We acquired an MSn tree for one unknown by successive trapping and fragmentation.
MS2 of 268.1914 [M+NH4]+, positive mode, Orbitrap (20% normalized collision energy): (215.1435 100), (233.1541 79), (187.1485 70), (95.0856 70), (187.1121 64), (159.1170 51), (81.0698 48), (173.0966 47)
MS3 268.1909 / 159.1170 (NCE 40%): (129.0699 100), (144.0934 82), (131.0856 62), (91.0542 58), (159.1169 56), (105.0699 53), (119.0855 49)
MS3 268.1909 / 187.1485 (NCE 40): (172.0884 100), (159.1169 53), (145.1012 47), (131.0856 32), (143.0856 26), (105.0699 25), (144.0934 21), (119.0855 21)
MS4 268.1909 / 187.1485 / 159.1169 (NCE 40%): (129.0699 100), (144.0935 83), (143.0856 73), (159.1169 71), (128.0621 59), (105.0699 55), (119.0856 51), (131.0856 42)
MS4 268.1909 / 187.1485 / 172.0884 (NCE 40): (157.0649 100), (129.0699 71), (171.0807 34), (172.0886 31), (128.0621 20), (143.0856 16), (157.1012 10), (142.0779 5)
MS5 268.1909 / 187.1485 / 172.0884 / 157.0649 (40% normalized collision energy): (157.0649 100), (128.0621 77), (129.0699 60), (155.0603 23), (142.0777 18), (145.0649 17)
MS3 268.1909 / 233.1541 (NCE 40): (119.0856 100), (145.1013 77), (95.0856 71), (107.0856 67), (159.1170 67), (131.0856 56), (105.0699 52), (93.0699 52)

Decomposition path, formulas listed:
C15H26NO3+, minus C3H11NO3 gives C12H15+
C15H26NO3+, minus CH7NO3 gives C14H19+, minus C2H4 gives C12H15+
C15H26NO3+, minus H5NO gives C15H21O2+
{"formula": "C15H22O3", "smiles": "C=CC(C)(O)CCC=C(C)C1CC=C(C)C(=O)O1"}
